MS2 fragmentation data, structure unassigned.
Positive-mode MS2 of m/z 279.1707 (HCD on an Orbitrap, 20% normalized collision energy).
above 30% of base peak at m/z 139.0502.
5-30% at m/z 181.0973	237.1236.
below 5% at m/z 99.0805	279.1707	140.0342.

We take [M+H]+, so the intact neutral weighs 279.1707 - 1.0073 = 278.1634 Da.
Formula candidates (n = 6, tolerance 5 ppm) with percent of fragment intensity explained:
C15H22N2O3 +1.4 ppm, 100%
C13H24F2N2S +2.1 ppm, 7%
C10H23ClN6O +4.4 ppm, 15%
best_formula=C15H22N2O3 ppm_error=+1.4 rdbe=6
Sub-formulas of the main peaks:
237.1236 C12H17N2O3+, loss of propene (C3H6)
181.0973 C9H13N2O2+, loss of C6H10O
139.0502 C6H7N2O2+, loss of C9H16O
99.0805 C6H11O+, loss of C9H12N2O2
Substructures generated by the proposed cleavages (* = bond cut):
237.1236 *Oc1cccc(C(=O)NC2(C)CCOCC2)n1
181.0973 *NC(=O)c1cccc(OC(C)C)n1
139.0502 *NC(=O)c1cccc(O*)n1
99.0805 *C1(C)CCOCC1
ID: CC(C)Oc1cccc(C(=O)NC2(C)CCOCC2)n1  FORMULA: C15H22N2O3
